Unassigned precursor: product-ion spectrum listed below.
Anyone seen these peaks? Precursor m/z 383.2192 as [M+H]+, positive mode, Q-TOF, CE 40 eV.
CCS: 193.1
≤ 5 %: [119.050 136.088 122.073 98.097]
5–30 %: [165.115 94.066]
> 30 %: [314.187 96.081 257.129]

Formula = C20H26N6O2
Smiles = O=C(CN1CCCCC1c1nc[nH]n1)NCc1cccc(C(=O)NC2CC2)c1
